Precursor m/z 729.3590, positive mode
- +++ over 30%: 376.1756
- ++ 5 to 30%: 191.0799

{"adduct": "[2M+Na]+", "formula": "C19H23N5O2", "smiles": "CN1CCC(CNC(=O)N2Cc3cnn(-c4ccccc4)c3C2)CC1=O", "instrument": "Bruker timsTOF Pro 2", "collision_energy": "60 eV", "ccs": "255.8"}
